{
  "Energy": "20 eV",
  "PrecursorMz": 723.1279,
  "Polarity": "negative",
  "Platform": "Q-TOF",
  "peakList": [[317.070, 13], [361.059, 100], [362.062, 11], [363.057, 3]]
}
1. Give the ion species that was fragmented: [2M-H]-
2. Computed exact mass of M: 362.0669
3. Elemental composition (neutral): C17H15ClN2O5
4. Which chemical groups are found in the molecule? carboxylic acid; amide; lactam; benzene ring; furan; aryl chloride
5. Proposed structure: O=C(O)c1ccc(C(=O)NC2CCCN(c3ccccc3Cl)C2=O)o1
